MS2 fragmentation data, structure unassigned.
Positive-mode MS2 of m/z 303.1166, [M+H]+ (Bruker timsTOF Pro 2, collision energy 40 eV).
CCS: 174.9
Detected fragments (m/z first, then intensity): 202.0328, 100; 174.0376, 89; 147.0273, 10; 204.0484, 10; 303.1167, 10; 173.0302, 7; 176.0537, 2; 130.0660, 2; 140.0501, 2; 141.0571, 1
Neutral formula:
C16H18N2O2S
Assigned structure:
Cc1nc(-c2ccsc2)ccc1C(=O)N1CCC(C)(O)C1
